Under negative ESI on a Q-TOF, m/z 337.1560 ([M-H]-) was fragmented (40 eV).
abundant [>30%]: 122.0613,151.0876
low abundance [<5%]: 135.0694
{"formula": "C20H22N2O3", "name": "2-(5,6-dimethyl-1-benzofuran-3-yl)-N-[(3,5-dimethyl-4-oxo-1,4-dihydropyridin-2-yl)methyl]acetamide", "smiles": "Cc1cc2occ(CC(=O)NCc3[nH]cc(C)c(=O)c3C)c2cc1C"}
